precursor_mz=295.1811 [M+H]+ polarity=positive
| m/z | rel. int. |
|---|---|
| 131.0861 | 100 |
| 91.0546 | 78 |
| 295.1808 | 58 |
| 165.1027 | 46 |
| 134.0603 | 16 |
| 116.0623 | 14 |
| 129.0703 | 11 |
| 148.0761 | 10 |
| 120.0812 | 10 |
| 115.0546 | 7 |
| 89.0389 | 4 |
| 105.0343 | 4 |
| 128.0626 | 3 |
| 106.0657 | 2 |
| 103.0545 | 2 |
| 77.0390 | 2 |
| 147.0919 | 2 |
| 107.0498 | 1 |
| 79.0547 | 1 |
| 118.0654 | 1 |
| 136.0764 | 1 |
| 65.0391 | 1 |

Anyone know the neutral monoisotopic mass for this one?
294.1732
Formulas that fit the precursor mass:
C19H22N2O (+2.1 ppm), C17H27O2P (-3.5 ppm), C16H26N2OS (-9.4 ppm); 15 CHNOPSFCl formulas within 10 ppm
Molecular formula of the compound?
C19H22N2O
Formula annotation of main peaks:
165.1027 C9H13N2O+; 134.0603 C8H8NO+; 131.0861 C10H11+; 116.0623 C9H8+; 91.0546 C7H7+
Structure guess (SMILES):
CN(C(=O)c1ccc(CN)cc1)C1CCc2ccccc2C1
Which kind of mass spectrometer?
Bruker timsTOF Pro 2
Collision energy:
20/40/60 eV combined
CCS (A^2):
174.8
